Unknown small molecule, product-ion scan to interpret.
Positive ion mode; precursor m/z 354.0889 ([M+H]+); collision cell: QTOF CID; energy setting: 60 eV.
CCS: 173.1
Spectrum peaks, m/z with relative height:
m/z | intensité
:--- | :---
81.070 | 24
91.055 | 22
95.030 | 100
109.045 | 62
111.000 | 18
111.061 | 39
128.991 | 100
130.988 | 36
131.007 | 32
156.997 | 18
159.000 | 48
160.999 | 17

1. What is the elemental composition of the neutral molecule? C15H16ClF4NO2
2. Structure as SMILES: O=C(COc1ccc(F)cc1Cl)NC1CCCCC1C(F)(F)F
3. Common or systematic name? 2-(2-chloro-4-fluorophenoxy)-N-[2-(trifluoromethyl)cyclohexyl]acetamide
